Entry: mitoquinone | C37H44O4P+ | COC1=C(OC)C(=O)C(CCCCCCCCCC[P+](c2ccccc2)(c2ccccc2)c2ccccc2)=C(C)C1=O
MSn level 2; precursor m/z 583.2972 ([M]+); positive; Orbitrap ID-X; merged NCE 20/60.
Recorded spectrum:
5-30% at m/z 185.0519, 199.0674, 261.0831, 331.1615, 345.1772, 387.2247.
above 30% of base peak at m/z 262.0910, 275.0992, 289.1150, 441.2714, 497.2611, 583.2984.
